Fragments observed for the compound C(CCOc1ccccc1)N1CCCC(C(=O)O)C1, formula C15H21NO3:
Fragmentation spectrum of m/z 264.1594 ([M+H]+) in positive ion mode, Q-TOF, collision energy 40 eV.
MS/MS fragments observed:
>30%:
142.0873
5-30%:
77.0399	96.0819	98.0976	99.0454	107.0502	124.1126	170.1184
CCS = 160.8
